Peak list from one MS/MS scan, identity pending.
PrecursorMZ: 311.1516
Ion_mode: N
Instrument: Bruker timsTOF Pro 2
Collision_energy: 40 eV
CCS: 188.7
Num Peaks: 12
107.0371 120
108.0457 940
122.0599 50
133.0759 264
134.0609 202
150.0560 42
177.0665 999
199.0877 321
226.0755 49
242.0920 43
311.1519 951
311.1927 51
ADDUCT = [M-H]-
FORMULA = C17H20N4O2
SMILES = Cc1ccnc(N2CCN(C(=O)c3cc(C)nc(O)c3)CC2)c1
NAME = 6-methyl-4-[4-(4-methylpyridin-2-yl)piperazine-1-carbonyl]pyridin-2-ol
